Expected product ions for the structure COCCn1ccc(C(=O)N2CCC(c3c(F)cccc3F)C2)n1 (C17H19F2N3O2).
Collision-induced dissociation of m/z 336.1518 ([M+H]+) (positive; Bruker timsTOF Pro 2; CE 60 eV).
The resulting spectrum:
93.0452:9 [C5H5N2+];
95.0243:100 [C4H3N2O+];
109.0400:10 [C5H5N2O+];
121.0404:6;
127.0362:8 [C7H5F2+];
153.0665:49 [C7H9N2O2+]
